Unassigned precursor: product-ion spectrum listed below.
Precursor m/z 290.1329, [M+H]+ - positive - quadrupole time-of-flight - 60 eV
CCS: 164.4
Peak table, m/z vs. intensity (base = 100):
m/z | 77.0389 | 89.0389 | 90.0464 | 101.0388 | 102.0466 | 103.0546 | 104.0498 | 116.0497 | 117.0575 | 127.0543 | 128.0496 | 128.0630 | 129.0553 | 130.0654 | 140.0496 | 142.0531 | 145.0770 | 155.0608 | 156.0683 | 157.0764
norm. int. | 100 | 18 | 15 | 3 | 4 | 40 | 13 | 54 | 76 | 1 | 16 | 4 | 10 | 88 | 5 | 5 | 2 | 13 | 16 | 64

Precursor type [M+H]+; M(neutral) = 290.1329 - 1.0073 = 289.1256 Da.
Candidates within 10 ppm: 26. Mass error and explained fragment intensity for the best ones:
C15H19N3OS +2.6 ppm, 97%
C17H17F2NO -7.6 ppm, 80%
C8H16FN9S +7.9 ppm, 97%
C16H20NO2P +8.5 ppm, 80%
The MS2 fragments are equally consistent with C15H19N3OS and with C8H16FN9S; C15H19N3OS is the formula (+2.6 ppm, RDBE 8).
Candidate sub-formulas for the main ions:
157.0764 C10H9N2+, loss of C5H11NOS
156.0683 C10H8N2+, loss of C5H12NOS
155.0608 C10H7N2+, loss of C5H13NOS
142.0531 C9H6N2+, loss of C6H14NOS
140.0496 C10H6N+, loss of C5H14N2OS
128.0496 C9H6N+, loss of C6H14N2OS
77.0389 C6H5+, loss of C9H15N3OS; phenyl
Note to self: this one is CC(SCc1ccn(-c2ccccc2)n1)C(=O)N(C)C, C15H19N3OS.
